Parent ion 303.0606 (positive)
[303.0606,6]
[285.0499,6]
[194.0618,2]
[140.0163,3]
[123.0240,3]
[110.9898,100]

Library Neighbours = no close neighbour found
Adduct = [M+H]+
Candidate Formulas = C13H5F3N6 (+1.8 ppm), C15H11FN2O2S (+2.6 ppm), C20H8F2O (-3.3 ppm), C7H15FN4O4S2 (+4.8 ppm); 31 CHNOPSFCl formulas within 5 ppm
Formula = C15H11FN2O2S
Fragments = 285.0499 C15H10FN2OS+, 140.0163 C6H6NOS+, 110.9898 C5H3OS+
Smiles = O=C(NCc1cc(-c2ccccc2F)on1)c1cccs1
Instrument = Orbitrap ID-X
Collision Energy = merged NCE 20/30/60
